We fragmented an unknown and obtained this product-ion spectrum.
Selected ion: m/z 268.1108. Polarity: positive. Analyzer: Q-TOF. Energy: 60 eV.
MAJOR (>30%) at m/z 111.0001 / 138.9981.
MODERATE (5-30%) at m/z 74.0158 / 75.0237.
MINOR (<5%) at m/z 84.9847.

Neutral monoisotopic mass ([M+H]+): 268.1108 - 1.0073 = 267.1035 Da
Taking C14H18ClNO2 from the 21 candidates at 10 ppm (+3.4 ppm error, RDBE 6).
Peak-by-peak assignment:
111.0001 C6H4Cl+, loss of C8H15NO2
75.0237 C6H3+, loss of C8H16ClNO2
74.0158 C6H2+, loss of C8H17ClNO2
Which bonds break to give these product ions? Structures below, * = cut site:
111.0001 *c1ccccc1Cl
75.0237 *c1ccccc1*
74.0158 *c1ccccc1*
Taken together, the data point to CC(C)OC1CC(NC(=O)c2ccccc2Cl)C1 (C14H18ClNO2).
